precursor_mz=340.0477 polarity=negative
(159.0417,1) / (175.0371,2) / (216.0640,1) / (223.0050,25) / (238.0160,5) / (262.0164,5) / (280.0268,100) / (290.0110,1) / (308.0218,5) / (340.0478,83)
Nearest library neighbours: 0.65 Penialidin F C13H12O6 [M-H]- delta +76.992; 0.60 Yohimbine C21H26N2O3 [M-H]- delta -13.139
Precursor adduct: [M-H]-
Formulas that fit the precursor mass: C12H14F3NO5S (+1.5 ppm), C12H13Cl2N7O (-2.6 ppm), C9H10F3N5O6 (-9.8 ppm); 98 CHNOPSFCl formulas within 10 ppm
Molecular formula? C12H14F3NO5S
Identify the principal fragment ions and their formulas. 308.0218 C11H9F3NO4S-, 280.0268 C10H9F3NO3S-
Moieties: ester; alcohol; methoxy; sulfonamide; benzene ring; trifluoromethyl
Can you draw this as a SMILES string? c1(C(F)(F)F)ccc(S(=O)(=O)NCC(O)C(=O)OC)c(C)c1
MS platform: Bruker timsTOF Pro 2
Energy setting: 20 eV
CCS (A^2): 168.4
